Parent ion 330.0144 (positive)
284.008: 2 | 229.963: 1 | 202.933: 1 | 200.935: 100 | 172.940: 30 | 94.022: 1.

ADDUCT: [M+H]+
FORMULA: C13H13BrFNO3
PRECURSOR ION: C13H14BrFNO3+
FRAGMENTS: 200.935 C7H3BrFO+; 172.940 C6H3BrF+
RDBE: 7
SMILES: O=C(O)C1CCN(C(=O)c2cc(F)cc(Br)c2)CC1
INSTRUMENT: Bruker timsTOF Pro 2
COLLISION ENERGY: 40 eV
CCS: 165.3
